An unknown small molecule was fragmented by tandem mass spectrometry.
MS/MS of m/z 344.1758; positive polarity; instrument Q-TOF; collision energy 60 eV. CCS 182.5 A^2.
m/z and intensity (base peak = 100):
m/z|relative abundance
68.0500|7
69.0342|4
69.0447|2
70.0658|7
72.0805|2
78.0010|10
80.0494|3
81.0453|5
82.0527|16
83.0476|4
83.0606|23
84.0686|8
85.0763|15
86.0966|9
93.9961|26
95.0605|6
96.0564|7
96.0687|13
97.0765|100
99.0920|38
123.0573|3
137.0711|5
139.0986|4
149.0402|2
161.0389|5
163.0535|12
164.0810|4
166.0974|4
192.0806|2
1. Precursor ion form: [M+H]+
2. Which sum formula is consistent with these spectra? C14H25N5O3S
3. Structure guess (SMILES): CC(C)N(C)S(=O)(=O)N1CCN(Cc2noc(C3CC3)n2)CC1
